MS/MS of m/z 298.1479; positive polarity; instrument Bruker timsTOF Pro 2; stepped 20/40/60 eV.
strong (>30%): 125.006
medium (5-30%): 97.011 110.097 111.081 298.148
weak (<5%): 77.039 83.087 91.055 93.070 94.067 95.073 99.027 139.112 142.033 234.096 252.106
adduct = [M+H]+
candidate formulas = C15H23NO3S (+2.6 ppm), C10H24ClN5OS (+5.4 ppm), C14H26Cl2FN (-6.8 ppm); 19 CHNOPSFCl formulas within 10 ppm
formula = C15H23NO3S
smiles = CCOC1CC(CO)(NC(=O)c2cscc2C)C1(C)C
